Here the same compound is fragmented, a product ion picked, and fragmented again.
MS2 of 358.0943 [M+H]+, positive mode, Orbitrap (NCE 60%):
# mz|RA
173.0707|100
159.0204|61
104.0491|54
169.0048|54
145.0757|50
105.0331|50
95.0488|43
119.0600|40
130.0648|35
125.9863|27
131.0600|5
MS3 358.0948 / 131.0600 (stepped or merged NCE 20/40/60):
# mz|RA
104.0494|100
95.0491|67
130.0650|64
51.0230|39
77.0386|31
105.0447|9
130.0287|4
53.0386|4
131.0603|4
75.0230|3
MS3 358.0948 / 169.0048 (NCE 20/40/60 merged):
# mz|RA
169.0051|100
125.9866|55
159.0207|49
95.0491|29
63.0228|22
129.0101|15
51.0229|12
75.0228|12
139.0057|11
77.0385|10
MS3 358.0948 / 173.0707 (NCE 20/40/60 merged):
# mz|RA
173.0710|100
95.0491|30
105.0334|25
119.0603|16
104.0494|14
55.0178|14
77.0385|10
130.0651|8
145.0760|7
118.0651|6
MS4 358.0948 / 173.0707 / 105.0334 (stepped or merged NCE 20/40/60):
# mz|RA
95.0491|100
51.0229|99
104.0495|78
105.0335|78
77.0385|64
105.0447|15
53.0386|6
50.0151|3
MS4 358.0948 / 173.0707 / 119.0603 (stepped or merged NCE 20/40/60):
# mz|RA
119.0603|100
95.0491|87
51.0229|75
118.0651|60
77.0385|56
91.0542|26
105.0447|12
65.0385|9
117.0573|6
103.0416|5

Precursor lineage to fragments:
C18H17ClN3O3+, minus C10H10ClNO3 gives C8H7N2+
C18H17ClN3O3+, minus C10H11N3O gives C8H6ClO2+
C18H17ClN3O3+, minus C8H8ClNO2 gives C10H9N2O+, minus C3H4N2 gives C7H5O+
C18H17ClN3O3+, minus C8H8ClNO2 gives C10H9N2O+, minus C3H2O gives C7H7N2+
- Which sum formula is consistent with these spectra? C18H16ClN3O3
- Proposed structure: COc1cc(Cl)cc(C(=O)NCCc2nnc(-c3ccccc3)o2)c1
